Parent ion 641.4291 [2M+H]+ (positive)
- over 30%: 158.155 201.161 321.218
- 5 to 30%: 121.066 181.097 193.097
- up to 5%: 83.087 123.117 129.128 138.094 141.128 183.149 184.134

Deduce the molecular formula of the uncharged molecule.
C18H28N2O3
rdbe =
6
Structure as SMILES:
CC(NC(=O)NCC1CCOC1C(C)(C)C)c1cccc(O)c1
Instrument:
Bruker timsTOF Pro 2
Energy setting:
40 eV
CCS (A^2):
252.4
